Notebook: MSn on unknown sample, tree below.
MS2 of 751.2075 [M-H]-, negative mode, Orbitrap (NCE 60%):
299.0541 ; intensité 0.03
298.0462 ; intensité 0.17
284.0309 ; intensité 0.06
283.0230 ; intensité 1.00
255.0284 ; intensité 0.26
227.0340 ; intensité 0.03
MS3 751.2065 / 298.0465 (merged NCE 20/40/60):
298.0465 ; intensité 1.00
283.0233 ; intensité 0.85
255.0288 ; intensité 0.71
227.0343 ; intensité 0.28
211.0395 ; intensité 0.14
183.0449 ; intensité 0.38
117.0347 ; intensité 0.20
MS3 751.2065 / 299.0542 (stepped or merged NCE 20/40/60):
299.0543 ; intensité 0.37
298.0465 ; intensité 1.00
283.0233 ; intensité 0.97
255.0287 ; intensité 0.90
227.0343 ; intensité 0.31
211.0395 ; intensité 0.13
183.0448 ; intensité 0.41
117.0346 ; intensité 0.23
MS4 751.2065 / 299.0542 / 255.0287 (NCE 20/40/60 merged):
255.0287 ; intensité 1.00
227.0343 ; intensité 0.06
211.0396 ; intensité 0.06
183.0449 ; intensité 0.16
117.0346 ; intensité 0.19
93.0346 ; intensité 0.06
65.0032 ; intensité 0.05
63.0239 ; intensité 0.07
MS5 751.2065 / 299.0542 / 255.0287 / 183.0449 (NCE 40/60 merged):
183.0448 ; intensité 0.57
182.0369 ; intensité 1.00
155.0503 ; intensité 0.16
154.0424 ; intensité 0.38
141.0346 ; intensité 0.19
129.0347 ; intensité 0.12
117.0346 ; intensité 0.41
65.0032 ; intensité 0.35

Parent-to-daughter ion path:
C34H39O19-, minus C18H29O13 gives C16H10O6-
C34H39O19-, minus C18H28O13 gives C16H11O6-, minus C2H4O gives C14H7O5-
Formula	C34H40O19
Class	Flavonoids / Flavonoid glycosides
Smiles	COc1cc(O)c2c(=O)c(OC3OC(COC(=O)CC(C)(O)CC(=O)O)C(OC4OC(C)C(O)C(O)C4O)C(O)C3O)c(-c3ccc(O)cc3)oc2c1
